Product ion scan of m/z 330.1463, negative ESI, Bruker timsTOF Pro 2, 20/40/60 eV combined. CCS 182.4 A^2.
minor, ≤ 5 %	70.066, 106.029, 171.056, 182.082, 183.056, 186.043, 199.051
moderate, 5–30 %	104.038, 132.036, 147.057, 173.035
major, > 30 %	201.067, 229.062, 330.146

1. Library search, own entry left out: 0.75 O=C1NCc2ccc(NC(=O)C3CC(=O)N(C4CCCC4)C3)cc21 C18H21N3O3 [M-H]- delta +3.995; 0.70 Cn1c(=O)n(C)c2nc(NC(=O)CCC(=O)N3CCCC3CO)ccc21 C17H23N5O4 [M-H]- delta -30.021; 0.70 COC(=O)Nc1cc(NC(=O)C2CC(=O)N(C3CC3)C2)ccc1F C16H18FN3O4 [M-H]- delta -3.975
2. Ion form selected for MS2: [M-H]-
3. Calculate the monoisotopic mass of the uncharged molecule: 331.1532
4. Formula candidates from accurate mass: C17H21N3O4 (+1.1 ppm), C14H28ClF2NOS (-3.8 ppm), C18H22FN3S (+5.2 ppm), C12H19F2N7O2 (-9.8 ppm); 45 CHNOPSFCl formulas within 10 ppm
5. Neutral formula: C17H21N3O4
6. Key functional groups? amide, benzene ring
7. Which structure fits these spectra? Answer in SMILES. C(=O)(CCC(=O)N1CCCOCC1)Nc1ccc2oc(C)nc2c1
8. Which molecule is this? N-(2-methyl-1,3-benzoxazol-5-yl)-4-(1,4-oxazepan-4-yl)-4-oxobutanamide
